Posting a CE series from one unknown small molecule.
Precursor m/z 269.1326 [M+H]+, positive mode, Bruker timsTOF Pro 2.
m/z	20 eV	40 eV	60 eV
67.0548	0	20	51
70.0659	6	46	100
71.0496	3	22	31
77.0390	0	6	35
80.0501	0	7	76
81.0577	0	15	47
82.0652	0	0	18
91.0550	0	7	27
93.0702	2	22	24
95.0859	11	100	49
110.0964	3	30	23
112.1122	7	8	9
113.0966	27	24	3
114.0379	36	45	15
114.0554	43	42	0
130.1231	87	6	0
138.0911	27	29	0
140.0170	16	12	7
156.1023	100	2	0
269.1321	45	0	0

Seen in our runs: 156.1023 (C8H14NO2+) tops the low-energy scan, 70.0659 (C4H8N+) tops the high-energy scan.
formula: C13H20N2O2S
smiles: Cc1cscc1NC(=O)N1CCCC1CCCO
name: 2-(3-hydroxypropyl)-N-(4-methylthiophen-3-yl)pyrrolidine-1-carboxamide
